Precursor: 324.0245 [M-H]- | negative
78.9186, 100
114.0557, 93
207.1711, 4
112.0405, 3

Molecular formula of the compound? C14H16BrNO3. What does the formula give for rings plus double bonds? 7. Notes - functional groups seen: carboxylic acid, amide, benzene ring, pyrrolidine, aryl bromide. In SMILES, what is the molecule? O=C(O)C1CCCN1C(=O)CCc1ccccc1Br. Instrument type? Bruker timsTOF Pro 2. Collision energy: 60 eV. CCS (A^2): 242.8.
